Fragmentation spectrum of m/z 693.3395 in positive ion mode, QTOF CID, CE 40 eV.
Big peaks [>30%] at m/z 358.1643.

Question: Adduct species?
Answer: [2M+Na]+
Question: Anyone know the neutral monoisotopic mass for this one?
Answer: 335.1746
Question: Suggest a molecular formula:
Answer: C19H21N5O
Question: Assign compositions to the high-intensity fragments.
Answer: 358.1643 C19H21N5NaO+
